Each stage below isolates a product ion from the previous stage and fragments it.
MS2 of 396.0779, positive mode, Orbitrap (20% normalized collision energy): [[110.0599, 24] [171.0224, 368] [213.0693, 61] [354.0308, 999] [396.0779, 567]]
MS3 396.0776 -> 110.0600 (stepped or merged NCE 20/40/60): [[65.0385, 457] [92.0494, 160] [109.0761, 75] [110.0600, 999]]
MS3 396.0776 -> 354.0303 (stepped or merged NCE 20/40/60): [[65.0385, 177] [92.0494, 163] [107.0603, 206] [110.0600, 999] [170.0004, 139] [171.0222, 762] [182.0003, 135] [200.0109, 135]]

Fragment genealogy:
C17H19ClN3O4S+ -(C3H6)-> C14H13ClN3O4S+
Precursor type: [M+H]+. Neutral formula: C17H18ClN3O4S. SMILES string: c1c2c(cc(Cl)c1S(=O)(=O)N(Cc1ccccn1)C(C)C)NC(=O)CO2.
